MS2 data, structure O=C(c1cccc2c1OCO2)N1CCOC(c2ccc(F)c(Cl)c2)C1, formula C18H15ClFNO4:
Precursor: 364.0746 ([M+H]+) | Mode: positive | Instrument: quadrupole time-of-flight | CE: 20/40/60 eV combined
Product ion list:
tall (over 30%): 149.0244 / 364.0749 | medium (5 to 30%): 346.0651 / 184.0689 | short (up to 5%): 121.0293 / 277.0431 / 183.0619 / 198.0489
Ion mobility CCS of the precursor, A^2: 180.8
